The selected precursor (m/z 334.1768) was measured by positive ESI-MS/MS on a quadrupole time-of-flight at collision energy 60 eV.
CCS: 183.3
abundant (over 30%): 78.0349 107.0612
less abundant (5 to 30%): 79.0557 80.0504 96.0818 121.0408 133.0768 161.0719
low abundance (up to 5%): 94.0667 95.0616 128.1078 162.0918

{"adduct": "[M+H]+", "neutral_mass": "333.1689", "formula": "C17H23N3O4", "fragments": "133.0768 C8H9N2+, 107.0612 C6H7N2+, 78.0349 C5H4N+", "groups": "amide, lactam, alcohol, methoxy, pyridine, piperidine", "smiles": "COCC1(O)CCN(C(=O)C2CC(=O)N(c3ccccn3)C2)CC1", "name": "4-[4-hydroxy-4-(methoxymethyl)piperidine-1-carbonyl]-1-(pyridin-2-yl)pyrrolidin-2-one"}
